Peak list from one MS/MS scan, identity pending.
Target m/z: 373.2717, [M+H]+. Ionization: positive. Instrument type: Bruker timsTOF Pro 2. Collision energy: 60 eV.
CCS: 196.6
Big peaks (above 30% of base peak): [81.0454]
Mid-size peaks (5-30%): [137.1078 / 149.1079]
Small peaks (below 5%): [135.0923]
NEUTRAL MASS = 372.2638
PRECURSOR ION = C20H33N6O+
FRAGMENTS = 149.1079 C9H13N2+; 137.1078 C8H13N2+; 135.0923 C8H11N2+; 81.0454 C4H5N2+
FORMULA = C20H32N6O
RDBE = 8
GROUPS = lactam; secondary amine; pyrazole
SMILES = Cc1nn(C)c(C)c1C1C(CNCc2cnn(CC(C)C)c2)CC(=O)N1C
